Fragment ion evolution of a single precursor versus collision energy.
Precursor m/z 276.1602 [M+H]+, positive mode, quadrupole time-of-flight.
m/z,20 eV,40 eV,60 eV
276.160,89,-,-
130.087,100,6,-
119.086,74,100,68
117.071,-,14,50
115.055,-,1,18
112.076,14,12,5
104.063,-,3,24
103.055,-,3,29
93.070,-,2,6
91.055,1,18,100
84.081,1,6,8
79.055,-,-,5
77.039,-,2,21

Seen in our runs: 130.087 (C6H12NO2+) tops the low-energy scan, 91.055 (C7H7+) tops the high-energy scan.
Chemical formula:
C16H21NO3
Output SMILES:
Cc1cccc(C(C)C(=O)N2CCC(C(=O)O)CC2)c1
